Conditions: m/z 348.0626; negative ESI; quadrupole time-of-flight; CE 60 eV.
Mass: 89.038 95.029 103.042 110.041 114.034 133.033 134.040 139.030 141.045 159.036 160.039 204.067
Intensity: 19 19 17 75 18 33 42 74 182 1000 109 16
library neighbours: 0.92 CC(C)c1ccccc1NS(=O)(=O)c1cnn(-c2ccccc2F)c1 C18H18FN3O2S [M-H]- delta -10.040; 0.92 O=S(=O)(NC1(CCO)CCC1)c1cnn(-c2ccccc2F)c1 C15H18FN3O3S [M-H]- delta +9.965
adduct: [M-H]-
formula: C16H13F2N3O2S
smiles: Cc1ccc(F)c(NS(=O)(=O)c2cnn(-c3ccccc3F)c2)c1
